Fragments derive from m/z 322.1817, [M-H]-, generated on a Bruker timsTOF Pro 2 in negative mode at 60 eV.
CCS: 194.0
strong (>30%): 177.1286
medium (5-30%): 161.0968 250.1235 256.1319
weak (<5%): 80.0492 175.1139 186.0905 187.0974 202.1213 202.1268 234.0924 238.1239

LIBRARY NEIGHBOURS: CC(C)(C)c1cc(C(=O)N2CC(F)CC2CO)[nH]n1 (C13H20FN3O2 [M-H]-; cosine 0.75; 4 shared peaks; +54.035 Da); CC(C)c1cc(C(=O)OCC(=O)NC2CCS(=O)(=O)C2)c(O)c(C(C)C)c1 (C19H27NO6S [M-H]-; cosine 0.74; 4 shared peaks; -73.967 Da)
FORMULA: C18H26FNO3
GROUPS: amide; phenol; alcohol; benzene ring; pyrrolidine
SMILES: CC(C)c1cc(C(=O)N2CC(F)CC2CO)c(O)c(C(C)C)c1
